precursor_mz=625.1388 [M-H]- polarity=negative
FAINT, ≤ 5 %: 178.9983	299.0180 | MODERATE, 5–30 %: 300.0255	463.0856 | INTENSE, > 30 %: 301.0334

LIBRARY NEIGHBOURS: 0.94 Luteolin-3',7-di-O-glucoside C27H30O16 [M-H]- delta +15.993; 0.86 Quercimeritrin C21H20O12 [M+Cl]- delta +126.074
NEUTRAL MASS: 626.1483
CANDIDATE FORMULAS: C29H24ClN10O3P (+0.3 ppm), C36H24ClFN6S (+0.8 ppm), C36H19ClN10 (-3.5 ppm), C27H30O17 (-3.6 ppm); 558 CHNOPSFCl formulas within 5 ppm
FORMULA: C27H30O17
PRECURSOR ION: C27H29O17-
FRAGMENTS: 463.0856 C21H19O12-; 301.0334 C15H9O7-; 300.0255 C15H8O7-
CLASS: Phenylpropanoids and polyketides > Flavonoids > Flavonoid glycosides
NP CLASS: Shikimates and Phenylpropanoids; Flavonoids; Flavonols
SMILES: O=c1c(OC2OC(CO)C(O)C(O)C2O)c(-c2ccc(OC3OC(CO)C(O)C(O)C3O)c(O)c2)oc2cc(O)cc(O)c12
NAME: Quercetin 3,4'-diglucoside
INSTRUMENT: Orbitrap ID-X
COLLISION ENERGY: NCE 30%
